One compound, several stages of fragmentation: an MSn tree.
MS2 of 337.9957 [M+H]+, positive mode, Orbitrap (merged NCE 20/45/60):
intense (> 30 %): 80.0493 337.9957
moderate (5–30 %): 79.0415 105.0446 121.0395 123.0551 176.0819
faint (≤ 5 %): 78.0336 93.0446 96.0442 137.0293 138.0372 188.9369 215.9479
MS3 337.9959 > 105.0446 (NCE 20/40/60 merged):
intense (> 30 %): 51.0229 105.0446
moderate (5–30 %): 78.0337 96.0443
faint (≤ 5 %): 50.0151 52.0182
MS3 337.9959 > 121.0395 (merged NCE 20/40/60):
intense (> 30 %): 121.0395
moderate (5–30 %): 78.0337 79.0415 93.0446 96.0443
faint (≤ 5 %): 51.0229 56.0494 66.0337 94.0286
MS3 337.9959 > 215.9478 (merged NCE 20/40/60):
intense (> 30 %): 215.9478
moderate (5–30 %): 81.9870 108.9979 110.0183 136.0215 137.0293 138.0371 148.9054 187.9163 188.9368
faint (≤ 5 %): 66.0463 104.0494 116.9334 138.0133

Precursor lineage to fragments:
C13H13BrN3OS+ -(C7H8BrNOS)-> C6H5N2+
C13H13BrN3OS+ -(C7H8BrNS)-> C6H5N2O+
C13H13BrN3OS+ -(C6H6N2O)-> C7H7BrNS+
1. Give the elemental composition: C13H12BrN3OS
2. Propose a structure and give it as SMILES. CCC(=NNC(=O)c1cccnc1)c1ccc(Br)s1
